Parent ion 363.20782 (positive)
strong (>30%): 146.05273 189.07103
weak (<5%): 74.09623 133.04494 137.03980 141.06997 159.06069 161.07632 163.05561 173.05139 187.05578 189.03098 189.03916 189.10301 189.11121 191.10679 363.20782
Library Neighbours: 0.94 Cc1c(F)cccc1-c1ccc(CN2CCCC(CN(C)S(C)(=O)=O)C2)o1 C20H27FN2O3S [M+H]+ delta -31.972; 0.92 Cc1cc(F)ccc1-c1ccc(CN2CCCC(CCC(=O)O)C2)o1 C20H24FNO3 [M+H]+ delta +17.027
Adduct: [M+H]+
Formula: C20H27FN2O3
Smiles: Cc1cc(F)ccc1-c1ccc(CNCC(C)(O)CN2CCOCC2)o1
Instrument: Orbitrap ID-X
Collision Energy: stepped or merged NCE 15/20/60
